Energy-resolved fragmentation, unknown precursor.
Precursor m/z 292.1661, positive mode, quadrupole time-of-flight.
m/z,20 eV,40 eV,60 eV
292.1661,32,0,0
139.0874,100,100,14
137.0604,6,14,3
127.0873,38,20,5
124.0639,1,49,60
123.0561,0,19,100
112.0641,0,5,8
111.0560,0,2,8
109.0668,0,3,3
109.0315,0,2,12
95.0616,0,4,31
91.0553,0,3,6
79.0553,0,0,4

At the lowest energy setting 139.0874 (C7H11N2O+) is the base peak; at the highest, 123.0561 (C6H7N2O+) is.
Ionized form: [M+H]+
Main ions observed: 139.0874 C7H11N2O+, 137.0604 C8H9O2+, 127.0873 C6H11N2O+, 124.0639 C6H8N2O+, 123.0561 C6H7N2O+, 95.0616 C5H7N2+
Chemical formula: C15H21N3O3
Candidate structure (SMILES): COc1c(CNC(=O)c2occc2C(C)C)c(C)nn1C
